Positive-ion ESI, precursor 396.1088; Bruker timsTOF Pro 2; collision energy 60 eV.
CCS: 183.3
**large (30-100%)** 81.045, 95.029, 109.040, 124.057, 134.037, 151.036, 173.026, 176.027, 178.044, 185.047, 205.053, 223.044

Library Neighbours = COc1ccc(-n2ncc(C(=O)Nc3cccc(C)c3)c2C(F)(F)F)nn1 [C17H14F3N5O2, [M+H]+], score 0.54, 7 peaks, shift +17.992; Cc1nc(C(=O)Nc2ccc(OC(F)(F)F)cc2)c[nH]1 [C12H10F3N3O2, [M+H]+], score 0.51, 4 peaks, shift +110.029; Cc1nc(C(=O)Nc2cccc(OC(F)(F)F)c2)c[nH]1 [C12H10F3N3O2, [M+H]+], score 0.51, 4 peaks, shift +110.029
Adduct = [M+H]+
Neutral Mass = 395.1005
Candidate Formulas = C17H13F4N5O2 (+2.5 ppm), C11H15F2N7O7 (+3.6 ppm), C10H16F2N9O4P (-4.0 ppm), C14H24Cl2N5O2P (-7.4 ppm), C17H11F2N9O (-10.0 ppm); 167 CHNOPSFCl formulas within 10 ppm
Formula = C17H13F4N5O2
Precursor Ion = C17H14F4N5O2+
Fragments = 95.029 C6H4F+; 81.045 C4H5N2+
Smiles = COc1ccc(-n2ncc(C(=O)N(C)c3ccc(F)cc3)c2C(F)(F)F)nn1
